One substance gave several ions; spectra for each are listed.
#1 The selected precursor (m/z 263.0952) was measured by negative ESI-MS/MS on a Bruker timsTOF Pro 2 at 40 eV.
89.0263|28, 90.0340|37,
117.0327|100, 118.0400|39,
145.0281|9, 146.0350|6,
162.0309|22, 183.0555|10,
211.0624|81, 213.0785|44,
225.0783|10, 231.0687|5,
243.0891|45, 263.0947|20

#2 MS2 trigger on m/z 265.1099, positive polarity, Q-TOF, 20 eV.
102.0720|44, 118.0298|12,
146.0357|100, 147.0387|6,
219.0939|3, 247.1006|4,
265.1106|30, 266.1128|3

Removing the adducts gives 264.1025 from 263.0952 as [M-H]-; 264.1026 from 265.1099 as [M+H]+.
{"formula": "C12H13FN4O2", "fragments": "from the [M-H]- precursor, 243.0891 C12H11N4O2-, 213.0785 C11H9N4O-, 211.0624 C11H7N4O-, 118.0400 C6H4N3-, 90.0340 C6H4N-", "smiles": "O=C(c1ccc2[nH]nnc2c1)N1CC(F)CC1CO"}
